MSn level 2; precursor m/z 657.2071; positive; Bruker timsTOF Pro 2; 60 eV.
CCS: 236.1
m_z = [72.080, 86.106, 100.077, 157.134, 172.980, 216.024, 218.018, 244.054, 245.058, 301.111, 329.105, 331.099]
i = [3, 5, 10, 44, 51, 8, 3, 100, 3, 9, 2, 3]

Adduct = [2M+H]+
Neutral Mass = 328.0990
Formula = C15H18ClFN2O3
Precursor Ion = C30H37Cl2F2N4O6+
Fragments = 301.111 C14H19ClFN2O2+; 244.054 C11H12ClFNO2+; 172.980 C7H3ClFO2+; 157.134 C8H17N2O+; 100.077 C5H10NO+
Rdbe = 7
Groups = amide; lactam; phenol; benzene ring; piperazine; aryl fluoride; aryl chloride
Smiles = CCC1C(=O)N(CC)CCN1C(=O)c1cc(F)c(O)c(Cl)c1
